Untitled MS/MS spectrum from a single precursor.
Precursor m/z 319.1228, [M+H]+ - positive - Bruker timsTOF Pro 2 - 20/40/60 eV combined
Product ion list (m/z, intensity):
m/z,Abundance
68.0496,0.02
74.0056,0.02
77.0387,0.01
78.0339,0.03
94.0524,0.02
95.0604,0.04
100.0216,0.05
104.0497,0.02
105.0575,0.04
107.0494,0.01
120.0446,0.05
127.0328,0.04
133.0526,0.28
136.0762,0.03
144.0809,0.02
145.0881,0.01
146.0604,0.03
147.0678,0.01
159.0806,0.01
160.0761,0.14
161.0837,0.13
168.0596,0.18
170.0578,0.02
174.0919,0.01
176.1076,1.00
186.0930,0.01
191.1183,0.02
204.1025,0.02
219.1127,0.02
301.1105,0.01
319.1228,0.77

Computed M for [M+H]+: 319.1228 - 1.0073 = 318.1155
Against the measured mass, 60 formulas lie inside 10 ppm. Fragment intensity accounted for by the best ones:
C15H18N4O2S +1.5 ppm, 98%
C12H19FN4O3S -2.1 ppm, 98%
C13H23N2O3PS -3.7 ppm, 90%
C10H19ClN8S +4.2 ppm, 89%
C12H16F2N4O4 +4.9 ppm, 95%
Tie-break: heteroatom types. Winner C15H18N4O2S (+1.5 ppm, RDBE 9); runner-up C12H19FN4O3S needs more element kinds.
Formulas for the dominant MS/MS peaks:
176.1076 C11H14NO+, loss of C4H5N3OS
168.0596 C7H10N3S+, loss of C8H9NO2
160.0761 C10H10NO+, loss of C5H9N3OS
127.0328 C5H7N2S+, loss of C10H12N2O2
120.0446 C7H6NO+, loss of C8H13N3OS
Portions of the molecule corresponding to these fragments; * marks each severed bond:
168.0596 *CCCC(*)Nc1nc(C)ns1
120.0446 *N(*)c1ccccc1OC
Pretty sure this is COc1ccccc1N1CCCC(Nc2nc(C)ns2)C1=O - formula checks out as C15H18N4O2S.
Stereochemistry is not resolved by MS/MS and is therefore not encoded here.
